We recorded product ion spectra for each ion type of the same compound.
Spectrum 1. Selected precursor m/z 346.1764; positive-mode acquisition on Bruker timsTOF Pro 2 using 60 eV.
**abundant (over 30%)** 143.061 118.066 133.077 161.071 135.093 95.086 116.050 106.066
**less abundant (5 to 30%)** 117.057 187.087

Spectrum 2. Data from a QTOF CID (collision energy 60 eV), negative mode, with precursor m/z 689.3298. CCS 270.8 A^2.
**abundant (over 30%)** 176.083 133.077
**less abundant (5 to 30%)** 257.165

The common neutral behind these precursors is 345.1691 from 346.1764 as [M+H]+, 345.1685 from 689.3298 as [2M-H]-.
What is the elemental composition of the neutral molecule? C18H23N3O4. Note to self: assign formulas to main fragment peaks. from the [M+H]+ precursor, 161.071 C9H9N2O+, 143.061 C9H7N2+, 135.093 C8H11N2+, 133.077 C8H9N2+, 118.066 C8H8N+. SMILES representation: C1CN(C(N)=O)c2cc(NC(=O)C3(C(=O)O)CCCCCC3)ccc21.
